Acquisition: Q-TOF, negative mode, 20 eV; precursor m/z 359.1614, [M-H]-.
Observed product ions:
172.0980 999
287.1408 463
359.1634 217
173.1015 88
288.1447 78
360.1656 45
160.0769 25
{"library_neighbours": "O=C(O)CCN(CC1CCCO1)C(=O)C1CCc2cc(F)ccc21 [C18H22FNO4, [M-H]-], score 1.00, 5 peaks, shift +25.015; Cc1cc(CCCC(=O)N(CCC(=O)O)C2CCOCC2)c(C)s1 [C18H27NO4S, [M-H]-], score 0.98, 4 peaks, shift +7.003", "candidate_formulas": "C19H24N2O5 (+0.4 ppm), C16H25FN2O6 (-2.7 ppm), C9H26Cl2N10O (+5.2 ppm), C14H30F2N2O2S2 (-8.3 ppm); 69 CHNOPSFCl formulas within 10 ppm", "formula": "C19H24N2O5", "precursor_ion": "C19H23N2O5-", "fragments": "287.1408 C16H19N2O3-, 172.0980 C8H14NO3-", "smiles": "CN1C(=O)CC(C(=O)N(CCC(=O)O)C2CCOCC2)c2ccccc21", "name": "3-[1-(1-methyl-2-oxo-1,2,3,4-tetrahydroquinolin-4-yl)-N-(oxan-4-yl)formamido]propanoic acid"}
